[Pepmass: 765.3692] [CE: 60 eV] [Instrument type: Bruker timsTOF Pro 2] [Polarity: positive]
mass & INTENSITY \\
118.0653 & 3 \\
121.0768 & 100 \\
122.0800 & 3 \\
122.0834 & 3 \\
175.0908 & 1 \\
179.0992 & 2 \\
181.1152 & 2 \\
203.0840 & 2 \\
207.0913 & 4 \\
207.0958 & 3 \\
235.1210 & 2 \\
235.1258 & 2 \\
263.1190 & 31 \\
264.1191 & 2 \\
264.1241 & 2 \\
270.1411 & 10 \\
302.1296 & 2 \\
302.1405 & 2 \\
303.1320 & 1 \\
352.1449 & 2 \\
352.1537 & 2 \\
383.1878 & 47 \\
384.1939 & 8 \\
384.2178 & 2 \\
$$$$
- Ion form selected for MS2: [2M+H]+
- State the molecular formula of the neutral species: C21H23FN4O2
- What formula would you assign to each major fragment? 383.1878 C21H24FN4O2+, 263.1190 C14H16FN2O2+
- RDBE: 12
- Output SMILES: CN1C(=O)CC(C(=O)N2CCN(c3ccccc3F)CC2)C1c1cccnc1
